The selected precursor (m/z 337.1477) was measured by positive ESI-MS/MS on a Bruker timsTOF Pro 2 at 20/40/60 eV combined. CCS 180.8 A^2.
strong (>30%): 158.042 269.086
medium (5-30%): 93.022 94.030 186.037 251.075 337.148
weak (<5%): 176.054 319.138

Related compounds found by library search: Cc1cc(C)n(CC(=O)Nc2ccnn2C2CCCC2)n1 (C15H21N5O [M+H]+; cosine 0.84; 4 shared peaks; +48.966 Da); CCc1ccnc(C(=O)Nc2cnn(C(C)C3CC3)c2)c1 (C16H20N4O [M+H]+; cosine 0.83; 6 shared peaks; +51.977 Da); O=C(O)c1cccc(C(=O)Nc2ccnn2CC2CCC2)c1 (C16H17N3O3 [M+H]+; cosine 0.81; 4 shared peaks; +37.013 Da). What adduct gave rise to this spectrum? [M+H]+. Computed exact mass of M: 336.1398. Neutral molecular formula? C16H18F2N4O2. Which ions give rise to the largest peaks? 269.086 C11H11F2N4O2+; 251.075 C11H9F2N4O+; 186.037 C8H6F2NO2+; 158.042 C7H6F2NO+. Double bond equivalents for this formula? 9. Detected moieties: amide; pyridine; pyrazole. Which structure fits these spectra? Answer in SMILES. CC(C1CC1)n1cc(NC(=O)c2cccc(OCC(F)F)n2)cn1.
